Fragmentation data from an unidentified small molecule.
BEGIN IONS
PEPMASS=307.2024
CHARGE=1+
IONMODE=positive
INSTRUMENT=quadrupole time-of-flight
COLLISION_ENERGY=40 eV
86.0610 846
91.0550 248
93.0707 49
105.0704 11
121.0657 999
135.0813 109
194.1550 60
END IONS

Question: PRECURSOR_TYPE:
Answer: [M+H]+
Question: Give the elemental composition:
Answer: C17H26N2O3
Question: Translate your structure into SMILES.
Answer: COc1ccccc1CC(C)(C)CNC(=O)C1COCCN1
